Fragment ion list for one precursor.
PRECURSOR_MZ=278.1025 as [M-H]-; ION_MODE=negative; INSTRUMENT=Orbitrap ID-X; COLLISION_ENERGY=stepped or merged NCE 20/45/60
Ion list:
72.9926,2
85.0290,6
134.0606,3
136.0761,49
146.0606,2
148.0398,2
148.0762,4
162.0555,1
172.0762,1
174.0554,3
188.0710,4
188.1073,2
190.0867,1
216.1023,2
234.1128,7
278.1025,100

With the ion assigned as [M-H]-, the free molecule has mass 278.1025 + 1.0073 = 279.1098.
We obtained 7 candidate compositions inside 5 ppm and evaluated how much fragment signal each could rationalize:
C8H18N5O4P +0.5 ppm, 88%
C12H19F2NO2S -2.4 ppm, 80%
C14H17NO5 -3.2 ppm, 100%
Best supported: C14H17NO5, mass error -3.2 ppm, RDBE 7.
Given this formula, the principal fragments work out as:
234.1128 C13H16NO3-, loss of carbon dioxide (CO2)
188.0710 C11H10NO2-, loss of C3H6O3
148.0762 C9H10NO-, loss of C5H6O4
136.0761 C8H10NO-, loss of C6H6O4
85.0290 C4H5O2-, loss of C10H11NO3
Cleavage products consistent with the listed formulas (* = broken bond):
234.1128 *C1CCC(C(=O)Nc2ccc(C)c(O)c2C)O1
188.0710 *CC(*)C(=O)Nc1ccc(C)c(O)c1C
148.0762 *C(=O)Nc1ccc(C)c(*)c1C
136.0761 *Nc1ccc(C)c(O)c1C
On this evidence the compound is rac-(2R,5S)-5-[(3-hydroxy-2,4-dimethylphenyl)carbamoyl]oxolane-2-carboxylic acid (C14H17NO5), SMILES Cc1ccc(NC(=O)C2CCC(C(=O)O)O2)c(C)c1O.
